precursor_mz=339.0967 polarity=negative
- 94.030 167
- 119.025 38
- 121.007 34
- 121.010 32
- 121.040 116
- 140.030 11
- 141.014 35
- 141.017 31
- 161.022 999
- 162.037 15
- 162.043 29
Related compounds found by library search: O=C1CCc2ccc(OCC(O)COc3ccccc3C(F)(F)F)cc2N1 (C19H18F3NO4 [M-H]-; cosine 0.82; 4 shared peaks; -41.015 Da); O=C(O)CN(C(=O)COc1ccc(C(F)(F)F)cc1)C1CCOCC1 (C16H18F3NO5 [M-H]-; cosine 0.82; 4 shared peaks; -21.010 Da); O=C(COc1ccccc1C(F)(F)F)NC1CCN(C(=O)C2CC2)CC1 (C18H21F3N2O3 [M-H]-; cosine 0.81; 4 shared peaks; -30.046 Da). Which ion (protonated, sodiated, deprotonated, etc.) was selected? [M-H]-. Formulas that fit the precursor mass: C16H15F3N2O3 (+1.5 ppm), C14H26ClO3PS (+3.2 ppm), C13H22ClFN2O3S (+4.7 ppm), C18H22ClFOS (-7.1 ppm), C15H17FN2O6 (-9.1 ppm); 88 CHNOPSFCl formulas within 10 ppm. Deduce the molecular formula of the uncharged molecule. C16H15F3N2O3. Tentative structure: CC(Oc1ccccc1C(F)(F)F)C(=O)NCc1ccnc(O)c1. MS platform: Bruker timsTOF Pro 2. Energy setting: 60 eV. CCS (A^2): 171.4.
